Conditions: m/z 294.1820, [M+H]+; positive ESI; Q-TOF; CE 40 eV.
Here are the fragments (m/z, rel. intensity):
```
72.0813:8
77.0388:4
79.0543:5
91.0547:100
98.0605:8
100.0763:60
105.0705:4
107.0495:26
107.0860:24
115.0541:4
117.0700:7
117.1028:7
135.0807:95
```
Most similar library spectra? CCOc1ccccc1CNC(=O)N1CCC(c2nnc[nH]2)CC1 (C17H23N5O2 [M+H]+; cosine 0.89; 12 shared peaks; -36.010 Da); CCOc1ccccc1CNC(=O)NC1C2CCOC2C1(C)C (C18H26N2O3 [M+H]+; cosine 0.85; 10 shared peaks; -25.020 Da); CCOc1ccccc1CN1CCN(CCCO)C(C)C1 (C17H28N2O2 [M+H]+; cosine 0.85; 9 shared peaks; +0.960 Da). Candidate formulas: C12H24FN3O4 (-1.2 ppm), C15H23N3O3 (+2.7 ppm), C15H23F4N (-6.6 ppm), C10H21F2N7O (-9.7 ppm); 14 CHNOPSFCl formulas within 10 ppm. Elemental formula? C15H23N3O3. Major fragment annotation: 135.0807 C9H11O+, 100.0763 C5H10NO+, 91.0547 C7H7+. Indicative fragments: 91.0547 = benzyl/tropylium; 77.0388 = phenyl. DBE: 6. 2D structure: CCOc1ccccc1CNC(=O)NCC(C)(C)C(N)=O.
